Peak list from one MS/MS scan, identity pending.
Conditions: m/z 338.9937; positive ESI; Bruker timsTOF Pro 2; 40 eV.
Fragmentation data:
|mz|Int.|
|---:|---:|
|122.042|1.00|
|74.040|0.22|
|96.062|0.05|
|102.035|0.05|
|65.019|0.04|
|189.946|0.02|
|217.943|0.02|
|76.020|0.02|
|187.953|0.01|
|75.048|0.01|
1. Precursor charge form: [M+H]+
2. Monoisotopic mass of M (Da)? 337.9878
3. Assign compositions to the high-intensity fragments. 122.042 C4H6F2NO+, 96.062 C3H8F2N+, 74.040 C3H5FN+
4. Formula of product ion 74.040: C3H5FN+
5. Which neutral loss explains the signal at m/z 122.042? C7H5BrFNO
6. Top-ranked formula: C11H10BrF3N2O2
7. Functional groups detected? amide, benzene ring, aryl fluoride, aryl bromide
8. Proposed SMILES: CN(CC(F)F)C(=O)C(=O)Nc1cc(Br)ccc1F
9. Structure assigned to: N'-(5-bromo-2-fluorophenyl)-N-(2,2-difluoroethyl)-N-methylethanediamide
